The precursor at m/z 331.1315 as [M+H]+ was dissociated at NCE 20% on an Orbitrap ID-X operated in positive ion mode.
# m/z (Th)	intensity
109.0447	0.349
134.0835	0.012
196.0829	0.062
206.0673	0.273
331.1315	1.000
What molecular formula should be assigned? C15H15FN6O2
Resolved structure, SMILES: O=c1c2nnn(CC)c2ncn1CC(=O)NCc1ccc(F)cc1
